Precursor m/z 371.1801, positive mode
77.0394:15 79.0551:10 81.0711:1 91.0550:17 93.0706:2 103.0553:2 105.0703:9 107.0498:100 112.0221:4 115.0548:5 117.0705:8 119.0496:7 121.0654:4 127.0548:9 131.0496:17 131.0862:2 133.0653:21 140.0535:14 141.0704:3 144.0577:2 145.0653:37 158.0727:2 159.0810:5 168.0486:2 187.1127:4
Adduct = [M+H]+
Candidate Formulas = C21H26N2O2S (+3.6 ppm), C18H30ClF3S (+5.2 ppm), C18H22N6O3 (-6.8 ppm); 74 CHNOPSFCl formulas within 10 ppm
Formula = C21H26N2O2S
Diagnostic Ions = 91.0550 = benzyl/tropylium; 77.0394 = phenyl
Smiles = Cc1nc(CCCC(=O)NC2CC3(CCCC3)Oc3ccccc32)cs1
Instrument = Bruker timsTOF Pro 2
Collision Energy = 60 eV
Ccs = 196.0
